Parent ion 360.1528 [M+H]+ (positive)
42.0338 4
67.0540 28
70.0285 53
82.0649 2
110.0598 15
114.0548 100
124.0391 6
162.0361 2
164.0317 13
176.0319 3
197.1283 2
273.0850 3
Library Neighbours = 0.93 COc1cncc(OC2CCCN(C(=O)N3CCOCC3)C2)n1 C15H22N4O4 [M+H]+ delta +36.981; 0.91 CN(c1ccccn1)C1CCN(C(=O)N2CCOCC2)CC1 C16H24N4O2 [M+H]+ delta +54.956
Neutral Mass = 359.1457
Formula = C16H20F3N3O3
Precursor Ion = C16H21F3N3O3+
Fragments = 114.0548 C5H8NO2+; 70.0285 C3H4NO+; 67.0540 C5H7+
Groups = urea, pyridine, morpholine, pyrrolidine, trifluoromethyl
Smiles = O=C(N1CCOCC1)N1CCC(COc2cccc(C(F)(F)F)n2)C1
Instrument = Orbitrap ID-X
Collision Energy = NCE 60%
